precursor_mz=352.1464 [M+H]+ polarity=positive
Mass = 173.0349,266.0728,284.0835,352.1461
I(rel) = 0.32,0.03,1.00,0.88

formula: C20H18FN3O2
precursor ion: C20H19FN3O2+
fragments: 284.0835 C15H11FN3O2+; 173.0349 C9H5N2O2+
smiles: O=C(c1coc(-c2cccnc2)n1)N(c1ccc(F)cc1)C1CCCC1
instrument: Bruker timsTOF Pro 2
collision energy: 20 eV
ccs: 184.3
